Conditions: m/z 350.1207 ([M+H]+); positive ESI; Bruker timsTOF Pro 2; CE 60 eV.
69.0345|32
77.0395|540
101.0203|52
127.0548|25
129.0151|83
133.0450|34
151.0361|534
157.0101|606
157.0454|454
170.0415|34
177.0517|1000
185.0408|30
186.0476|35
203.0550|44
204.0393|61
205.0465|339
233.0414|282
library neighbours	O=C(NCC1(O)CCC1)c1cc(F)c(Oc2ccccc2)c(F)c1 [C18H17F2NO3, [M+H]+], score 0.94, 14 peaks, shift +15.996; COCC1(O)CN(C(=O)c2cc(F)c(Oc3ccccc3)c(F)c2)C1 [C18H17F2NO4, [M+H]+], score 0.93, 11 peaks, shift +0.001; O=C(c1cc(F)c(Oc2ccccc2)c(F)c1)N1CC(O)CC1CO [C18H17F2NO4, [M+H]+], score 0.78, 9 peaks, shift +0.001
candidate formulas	C18H17F2NO4 (+2.5 ppm), C16H14F3N5O (-4.6 ppm), C11H14F3N7O3 (+6.9 ppm); 83 CHNOPSFCl formulas within 10 ppm
formula	C18H17F2NO4
precursor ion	C18H18F2NO4+
fragments	233.0414 C13H7F2O2+, 205.0465 C12H7F2O+, 177.0517 C11H7F2+, 157.0101 C7H3F2O2+, 129.0151 C6H3F2O+
smiles	C1OCC(N(C)C(=O)c2cc(F)c(Oc3ccccc3)c(F)c2)C1O
